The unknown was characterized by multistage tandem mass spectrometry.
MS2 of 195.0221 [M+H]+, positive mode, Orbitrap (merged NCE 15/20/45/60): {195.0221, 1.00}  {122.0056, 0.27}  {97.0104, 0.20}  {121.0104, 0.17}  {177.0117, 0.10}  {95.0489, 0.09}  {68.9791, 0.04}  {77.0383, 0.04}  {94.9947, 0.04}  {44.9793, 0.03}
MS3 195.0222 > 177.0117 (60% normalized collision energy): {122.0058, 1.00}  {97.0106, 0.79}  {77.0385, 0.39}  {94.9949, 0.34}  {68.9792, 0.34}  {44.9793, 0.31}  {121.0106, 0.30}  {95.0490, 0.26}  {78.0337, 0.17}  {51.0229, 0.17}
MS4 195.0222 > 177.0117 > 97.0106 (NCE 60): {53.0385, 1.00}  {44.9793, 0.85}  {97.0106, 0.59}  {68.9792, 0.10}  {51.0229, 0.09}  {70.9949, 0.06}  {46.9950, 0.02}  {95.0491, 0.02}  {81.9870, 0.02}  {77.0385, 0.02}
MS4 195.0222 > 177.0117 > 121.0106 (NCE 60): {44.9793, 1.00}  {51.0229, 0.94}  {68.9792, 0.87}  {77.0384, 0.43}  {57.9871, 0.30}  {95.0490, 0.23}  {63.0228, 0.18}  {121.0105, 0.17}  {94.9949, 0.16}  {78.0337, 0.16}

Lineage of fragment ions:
C8H7N2O2S+ -(H2O)-> C8H5N2OS+ -(CN2O)-> C7H5S+
{"formula": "C8H6N2O2S", "smiles": "O=C(O)c1cc(-c2cccs2)[nH]n1"}
